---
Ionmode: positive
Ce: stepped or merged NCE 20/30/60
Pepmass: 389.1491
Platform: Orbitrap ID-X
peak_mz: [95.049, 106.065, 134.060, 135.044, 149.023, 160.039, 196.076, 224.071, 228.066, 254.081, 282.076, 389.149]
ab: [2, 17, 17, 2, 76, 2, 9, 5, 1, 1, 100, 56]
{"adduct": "[M+H]+", "neutral_mass": "388.1423", "candidate_formulas": "C23H20N2O4 (-1.2 ppm), C16H31ClFO3PS (+3.6 ppm), C12H22F6N2O5 (-3.8 ppm), C12H23ClF2N6O4 (-4.9 ppm), C15H27ClF2N2O3S (+5.0 ppm); 66 CHNOPSFCl formulas within 5 ppm", "formula": "C23H20N2O4", "smiles": "O1COc2cc(C(=O)Nc3cc(C(=O)N(C)c4ccccc4)ccc3C)ccc21"}
